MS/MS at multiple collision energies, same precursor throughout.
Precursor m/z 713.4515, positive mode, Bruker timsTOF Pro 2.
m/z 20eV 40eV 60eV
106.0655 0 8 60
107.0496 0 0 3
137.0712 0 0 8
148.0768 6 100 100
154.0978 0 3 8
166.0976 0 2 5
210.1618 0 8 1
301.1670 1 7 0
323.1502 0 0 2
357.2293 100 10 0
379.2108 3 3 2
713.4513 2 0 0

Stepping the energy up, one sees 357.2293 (C20H29N4O2+) lose its lead to 148.0768 (C9H10NO+).
1. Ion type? [2M+H]+
2. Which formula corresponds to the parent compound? C20H28N4O2
3. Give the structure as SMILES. CC(C)(C)n1nc(C(=O)NCc2ccc(NC(C)=O)cc2)cc1C(C)C
